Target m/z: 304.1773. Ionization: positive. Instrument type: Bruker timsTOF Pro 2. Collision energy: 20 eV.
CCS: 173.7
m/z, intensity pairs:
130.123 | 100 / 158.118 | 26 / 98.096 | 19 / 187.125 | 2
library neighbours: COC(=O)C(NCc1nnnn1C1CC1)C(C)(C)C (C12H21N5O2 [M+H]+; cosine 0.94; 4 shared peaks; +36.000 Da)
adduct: [M+H]+
formula: C15H21N5O2
smiles: COC(=O)C(NCc1nnnn1-c1ccccc1)C(C)(C)C
name: methyl 3,3-dimethyl-2-{[(1-phenyl-1H-1,2,3,4-tetrazol-5-yl)methyl]amino}butanoate
